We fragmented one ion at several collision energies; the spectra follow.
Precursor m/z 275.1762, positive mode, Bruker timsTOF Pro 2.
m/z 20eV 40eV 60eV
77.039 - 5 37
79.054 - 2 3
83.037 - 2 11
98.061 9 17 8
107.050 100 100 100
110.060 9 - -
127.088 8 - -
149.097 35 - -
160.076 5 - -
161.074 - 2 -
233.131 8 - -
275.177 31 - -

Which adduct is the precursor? [M+H]+. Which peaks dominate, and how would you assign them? 149.097 C10H13O+; 107.050 C7H7O+; 98.061 C5H8NO+; 83.037 C4H5NO+; 77.039 C6H5+. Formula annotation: C16H22N2O2. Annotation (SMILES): c1(CNCc2ccc(OC(C)C)cc2)cnc(CC)o1.
